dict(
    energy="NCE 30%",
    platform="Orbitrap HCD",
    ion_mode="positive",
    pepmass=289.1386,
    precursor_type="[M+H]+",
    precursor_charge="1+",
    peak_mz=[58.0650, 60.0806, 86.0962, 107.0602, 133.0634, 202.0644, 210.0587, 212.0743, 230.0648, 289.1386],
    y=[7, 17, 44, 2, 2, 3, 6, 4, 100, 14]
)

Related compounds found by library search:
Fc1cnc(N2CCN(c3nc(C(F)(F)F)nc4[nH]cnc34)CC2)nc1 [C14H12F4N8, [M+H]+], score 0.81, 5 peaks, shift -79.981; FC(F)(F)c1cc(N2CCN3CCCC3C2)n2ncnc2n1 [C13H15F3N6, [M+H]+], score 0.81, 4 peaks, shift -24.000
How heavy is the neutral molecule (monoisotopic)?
288.1310
Possible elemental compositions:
C14H25O2PS (+0.1 ppm), C11H15F3N6 (+1.0 ppm), C12H23ClF2O3 (+3.3 ppm), C8H17ClN10 (-4.5 ppm), C8H22ClFN6S (+4.9 ppm); 15 CHNOPSFCl formulas within 5 ppm
Provide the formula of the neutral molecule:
C11H15F3N6
Which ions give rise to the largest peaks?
230.0648 C8H7F3N5+, 86.0962 C5H12N+, 60.0806 C3H10N+
From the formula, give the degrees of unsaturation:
6
Structure, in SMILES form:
CCN(C)CCNc1ccc2nnc(C(F)(F)F)n2n1
